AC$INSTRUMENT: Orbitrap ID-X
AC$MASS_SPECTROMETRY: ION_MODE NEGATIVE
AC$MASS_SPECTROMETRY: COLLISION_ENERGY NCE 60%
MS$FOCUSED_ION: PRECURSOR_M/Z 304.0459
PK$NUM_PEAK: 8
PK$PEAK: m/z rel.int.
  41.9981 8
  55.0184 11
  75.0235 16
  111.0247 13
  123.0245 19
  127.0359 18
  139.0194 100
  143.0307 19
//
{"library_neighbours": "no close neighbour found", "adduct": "[M-H]-", "formula": "C12H13F2NO4S", "diagnostic_ions": "41.9981 = cyanate", "smiles": "Cc1cc(F)c(S(=O)(=O)NC(=O)C2(C)COC2)cc1F"}
